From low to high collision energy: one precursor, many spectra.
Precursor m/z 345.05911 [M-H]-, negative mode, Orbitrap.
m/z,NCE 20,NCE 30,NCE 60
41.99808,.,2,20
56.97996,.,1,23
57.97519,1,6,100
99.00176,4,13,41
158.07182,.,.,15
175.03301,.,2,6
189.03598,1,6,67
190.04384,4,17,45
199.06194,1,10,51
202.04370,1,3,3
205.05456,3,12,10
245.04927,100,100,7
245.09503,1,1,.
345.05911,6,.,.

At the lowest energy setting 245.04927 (C11H9N4OS-) is the base peak; at the highest, 57.97519 (CNS-) is.
FORMULA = C14H14N6OS2
SMILES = Cc1ccc(-c2nnc(SCC(=O)Nc3nccs3)n2N)cc1
